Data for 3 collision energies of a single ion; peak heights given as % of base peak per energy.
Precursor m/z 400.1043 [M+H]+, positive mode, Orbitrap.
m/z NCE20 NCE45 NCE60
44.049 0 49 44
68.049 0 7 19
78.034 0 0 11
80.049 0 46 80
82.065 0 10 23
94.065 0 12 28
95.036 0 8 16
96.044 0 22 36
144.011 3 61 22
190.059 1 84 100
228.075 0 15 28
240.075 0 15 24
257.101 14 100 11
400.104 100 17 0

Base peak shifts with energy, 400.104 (C16H17F3N5O2S+) first, then 190.059 (C7H7F3N3+) at the top of the ramp.
1. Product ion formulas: 257.101 C11H12F3N4+, 240.075 C11H9F3N3+, 228.075 C10H9F3N3+, 190.059 C7H7F3N3+, 144.011 C5H6NO2S+, 94.065 C6H8N+, 82.065 C5H8N+, 80.049 C5H6N+
2. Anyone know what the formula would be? C16H16F3N5O2S
3. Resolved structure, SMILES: O=S(=O)(c1cccnc1)N1CC2CN(c3nccc(C(F)(F)F)n3)CC2C1
